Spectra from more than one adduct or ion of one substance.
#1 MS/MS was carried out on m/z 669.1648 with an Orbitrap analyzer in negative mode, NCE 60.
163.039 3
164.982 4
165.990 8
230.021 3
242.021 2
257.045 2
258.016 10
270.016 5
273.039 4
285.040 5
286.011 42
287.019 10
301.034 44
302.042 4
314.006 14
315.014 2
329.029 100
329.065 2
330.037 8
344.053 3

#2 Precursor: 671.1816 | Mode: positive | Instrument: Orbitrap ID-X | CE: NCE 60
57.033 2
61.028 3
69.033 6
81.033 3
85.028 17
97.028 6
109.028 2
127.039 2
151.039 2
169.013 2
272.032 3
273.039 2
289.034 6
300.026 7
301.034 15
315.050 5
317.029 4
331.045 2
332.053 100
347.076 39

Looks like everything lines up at 670.1721 from 669.1648 as [M-H]-; 670.1743 from 671.1816 as [M+H]+ neutral.
Q: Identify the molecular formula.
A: C29H34O18
Q: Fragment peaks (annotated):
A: from the [M-H]- precursor, 329.029 C16H9O8-; 301.034 C15H9O7-; 287.019 C14H7O7-; 286.011 C14H6O7-; 258.016 C13H6O6-
Q: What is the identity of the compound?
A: Limocitrin 3-O-sophoroside
Q: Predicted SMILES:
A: COc1cc(-c2oc3c(OC)c(O)cc(O)c3c(=O)c2OC2OC(CO)C(O)C(O)C2OC2OC(CO)C(O)C(O)C2O)ccc1O
Q: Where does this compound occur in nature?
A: Paeonia tenuifolia
